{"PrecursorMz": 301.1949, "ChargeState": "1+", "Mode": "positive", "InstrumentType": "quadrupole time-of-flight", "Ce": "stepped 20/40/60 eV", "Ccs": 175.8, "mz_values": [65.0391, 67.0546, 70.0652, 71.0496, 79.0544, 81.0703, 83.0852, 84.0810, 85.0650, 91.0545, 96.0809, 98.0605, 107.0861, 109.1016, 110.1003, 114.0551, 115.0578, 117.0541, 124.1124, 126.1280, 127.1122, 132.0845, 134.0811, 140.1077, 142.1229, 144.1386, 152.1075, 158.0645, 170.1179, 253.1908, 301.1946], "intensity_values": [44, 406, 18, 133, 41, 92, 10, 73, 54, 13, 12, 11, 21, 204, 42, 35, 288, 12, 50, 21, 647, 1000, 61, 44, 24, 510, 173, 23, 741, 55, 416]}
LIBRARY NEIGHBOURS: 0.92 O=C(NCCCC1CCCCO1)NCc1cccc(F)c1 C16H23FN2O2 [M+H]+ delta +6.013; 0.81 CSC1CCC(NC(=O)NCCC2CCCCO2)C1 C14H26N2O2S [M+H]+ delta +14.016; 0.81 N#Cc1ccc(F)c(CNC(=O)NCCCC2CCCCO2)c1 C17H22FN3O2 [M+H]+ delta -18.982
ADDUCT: [M+H]+
FORMULA: C15H28N2O2S
RDBE: 3
GROUPS: urea, thioether
SMILES: CSC1CCC(NC(=O)NCCCC2CCCCO2)C1
NAME: 3-[3-(methylsulfanyl)cyclopentyl]-1-[3-(oxan-2-yl)propyl]urea
